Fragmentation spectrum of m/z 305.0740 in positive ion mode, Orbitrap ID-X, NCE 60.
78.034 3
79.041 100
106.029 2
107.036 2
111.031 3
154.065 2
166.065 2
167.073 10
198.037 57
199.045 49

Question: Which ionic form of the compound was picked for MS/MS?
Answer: [M+H]+
Question: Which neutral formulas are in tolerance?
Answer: C11H22Cl2O3S (+0.2 ppm), C18H12N2OS (-1.0 ppm), C10H14ClFN6S (-2.0 ppm); 34 CHNOPSFCl formulas within 5 ppm
Question: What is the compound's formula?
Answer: C18H12N2OS
Question: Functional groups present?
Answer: amide; benzene ring; pyridine
Question: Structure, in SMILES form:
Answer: O=C(c1ccncc1)N1c2ccccc2Sc2ccccc21
Question: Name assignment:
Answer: 10H-phenothiazin-10-yl(pyridin-4-yl)methanone
